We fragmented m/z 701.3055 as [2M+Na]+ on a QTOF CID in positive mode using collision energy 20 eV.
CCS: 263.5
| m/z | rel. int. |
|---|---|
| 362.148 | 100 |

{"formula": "C19H21N3O3", "precursor_ion": "C38H42N6NaO6+", "fragments": "362.148 C19H21N3NaO3+"}
